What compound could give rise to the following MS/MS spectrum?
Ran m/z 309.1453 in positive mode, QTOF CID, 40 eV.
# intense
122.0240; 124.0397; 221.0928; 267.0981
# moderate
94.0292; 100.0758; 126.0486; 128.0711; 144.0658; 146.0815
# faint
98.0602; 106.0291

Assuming [M+H]+, what neutral mass results? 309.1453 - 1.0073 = 308.1380 Da.
Against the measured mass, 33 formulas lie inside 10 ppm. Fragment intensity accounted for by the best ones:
C15H20N2O5 +2.6 ppm, 98%
C13H22F2N2O2S +3.3 ppm, 62%
C10H21ClN6O3 +5.4 ppm, 56%
C9H21N6O4P +6.0 ppm, 56%
Peak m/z 146.0815 is consistent with C6H12NO3+, a subformula of C15H20N2O5 but not of C13H22F2N2O2S.
best_formula=C15H20N2O5 ppm_error=+2.6 rdbe=7
Assign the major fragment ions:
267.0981 C12H15N2O5+, loss of propene (C3H6)
221.0928 C11H13N2O3+, loss of C4H8O2
124.0397 C6H6NO2+, loss of C9H15NO3
122.0240 C6H4NO2+, loss of C9H17NO3
100.0758 C5H10NO+, loss of C10H11NO4
Explained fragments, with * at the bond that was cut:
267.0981 *Oc1ccc(C(=O)N2CCCC(O)(C(=O)O)C2)cn1
221.0928 *Oc1ccc(C(=O)N2CCCC(*)(O)C2)cn1
122.0240 *Oc1ccc(C(*)=O)cn1
100.0758 *N1CCCC(*)(O)C1
This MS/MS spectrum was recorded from CC(C)Oc1ccc(C(=O)N2CCCC(O)(C(=O)O)C2)cn1, which has the formula C15H20N2O5.
